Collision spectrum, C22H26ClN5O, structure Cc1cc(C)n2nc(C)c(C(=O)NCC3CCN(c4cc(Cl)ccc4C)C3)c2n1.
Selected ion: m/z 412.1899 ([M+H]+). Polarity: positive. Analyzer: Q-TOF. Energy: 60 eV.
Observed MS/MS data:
# low abundance [0-5%]
107.0610, 134.0737
# less abundant [5-30%]
133.0766, 160.0874
# abundant [30-100%]
188.0826
Ion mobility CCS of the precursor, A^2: 202.1
